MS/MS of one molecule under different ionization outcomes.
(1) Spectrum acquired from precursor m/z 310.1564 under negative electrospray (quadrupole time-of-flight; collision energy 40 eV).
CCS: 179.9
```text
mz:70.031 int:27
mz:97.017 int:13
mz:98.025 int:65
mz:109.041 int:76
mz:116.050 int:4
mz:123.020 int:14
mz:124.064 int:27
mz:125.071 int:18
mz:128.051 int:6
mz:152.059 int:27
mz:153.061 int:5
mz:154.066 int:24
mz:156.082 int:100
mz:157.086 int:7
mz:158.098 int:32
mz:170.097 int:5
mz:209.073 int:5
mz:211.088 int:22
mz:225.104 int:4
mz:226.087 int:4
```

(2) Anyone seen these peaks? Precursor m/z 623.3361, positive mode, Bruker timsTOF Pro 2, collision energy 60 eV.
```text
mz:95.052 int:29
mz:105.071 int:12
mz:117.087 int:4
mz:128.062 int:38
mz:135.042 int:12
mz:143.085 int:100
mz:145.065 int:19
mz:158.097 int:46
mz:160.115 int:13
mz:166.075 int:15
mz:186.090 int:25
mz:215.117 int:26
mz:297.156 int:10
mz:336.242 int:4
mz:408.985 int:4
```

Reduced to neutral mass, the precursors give 311.1637 from 310.1564 as [M-H]-, 311.1644 from 623.3361 as [2M+H]+.
Best-fit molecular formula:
C18H21N3O2
Q: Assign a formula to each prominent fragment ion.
from the [2M+H]+ precursor, 160.115 C11H14N+, 158.097 C11H12N+, 143.085 C11H11+, 128.062 C10H8+, 95.052 C6H7O+
Structure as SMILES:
CCc1noc(C)c1NC(=O)N1Cc2ccccc2C2(CC2)C1
Identified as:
N-(3-ethyl-5-methyl-1,2-oxazol-4-yl)-2',3'-dihydro-1'H-spiro[cyclopropane-1,4'-isoquinoline]-2'-carboxamide
